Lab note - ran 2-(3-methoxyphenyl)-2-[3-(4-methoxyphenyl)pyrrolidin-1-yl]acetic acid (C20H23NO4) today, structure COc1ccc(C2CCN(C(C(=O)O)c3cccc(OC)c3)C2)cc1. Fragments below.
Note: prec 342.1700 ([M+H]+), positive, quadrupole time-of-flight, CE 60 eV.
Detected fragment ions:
165.0551 / 6 C9H9O3+,
148.0763 / 14 C9H10NO+,
146.0733 / 4 C10H10O+,
137.0600 / 11 C8H9O2+,
133.0525 / 8 C8H7NO+,
123.0445 / 6 C7H7O2+,
121.0653 / 14 C8H9O+,
117.0578 / 6 C8H7N+,
109.0654 / 100 C7H9O+,
107.0499 / 5 C7H7O+,
105.0584 / 4 C7H7N+,
94.0416 / 54 C6H6O+,
91.0546 / 11 C7H7+,
81.0701 / 4 C6H9+,
79.0541 / 8 C6H7+,
77.0385 / 37 C6H5+
Ion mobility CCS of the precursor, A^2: 186.2
